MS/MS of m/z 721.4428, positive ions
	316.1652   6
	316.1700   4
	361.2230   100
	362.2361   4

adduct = [2M+H]+
formula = C19H28N4O3
fragments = 361.2230 C19H29N4O3+, 316.1652 C17H22N3O3+
name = 3-ethyl-1-(2-{[2-(4-methylpiperidin-1-yl)-2-oxo-1-phenylethyl]amino}acetyl)urea
smiles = CCNC(=O)NC(=O)CNC(C(=O)N1CCC(C)CC1)c1ccccc1
instrument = Bruker timsTOF Pro 2
collision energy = 20 eV
